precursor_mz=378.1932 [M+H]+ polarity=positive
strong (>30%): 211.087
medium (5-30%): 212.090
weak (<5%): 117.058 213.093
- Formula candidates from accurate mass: C21H23N5O2 (+2.0 ppm), C16H31F4NS2 (+6.7 ppm), C13H24FN7O5 (+9.6 ppm); 60 CHNOPSFCl formulas within 10 ppm
- Suggest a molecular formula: C21H23N5O2
- Functional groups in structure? amide, benzene ring, piperidine, pyrazole
- Structure, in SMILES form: C1CCc2c(C(=O)N3CCCC(c4nc(C)no4)C3)nn(-c3ccccc3)c21
- Instrument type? Bruker timsTOF Pro 2
- Energy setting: 40 eV
- CCS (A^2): 189.6
